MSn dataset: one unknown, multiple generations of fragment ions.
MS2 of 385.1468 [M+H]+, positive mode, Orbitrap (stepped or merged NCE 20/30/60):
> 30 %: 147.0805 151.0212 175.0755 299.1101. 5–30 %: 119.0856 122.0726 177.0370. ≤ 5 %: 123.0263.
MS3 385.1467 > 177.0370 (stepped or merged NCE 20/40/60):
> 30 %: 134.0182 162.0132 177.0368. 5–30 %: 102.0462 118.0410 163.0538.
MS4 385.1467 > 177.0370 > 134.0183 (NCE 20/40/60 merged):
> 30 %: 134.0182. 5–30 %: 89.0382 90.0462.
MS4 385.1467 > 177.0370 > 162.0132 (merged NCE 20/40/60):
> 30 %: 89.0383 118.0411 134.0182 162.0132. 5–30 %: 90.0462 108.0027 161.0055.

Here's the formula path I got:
C22H25O4S+ -(C12H16O3)-> C10H9OS+ -(C2H3O)-> C8H6S+
C22H25O4S+ -(C12H16O3)-> C10H9OS+ -(CH3)-> C9H6OS+
FORMULA	C22H24O4S
NAME	Elafibranor
SMILES	CSc1ccc(C(=O)C=Cc2cc(C)c(OC(C)(C)C(=O)O)c(C)c2)cc1
